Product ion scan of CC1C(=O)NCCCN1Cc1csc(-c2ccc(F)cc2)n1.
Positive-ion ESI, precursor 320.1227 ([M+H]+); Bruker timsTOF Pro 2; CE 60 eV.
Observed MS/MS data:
strong (>30%): 70.997 122.041 192.028
medium (5-30%): 95.030 165.017
weak (<5%): 84.082 113.108 139.003 145.011 180.028
CCS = 170.3
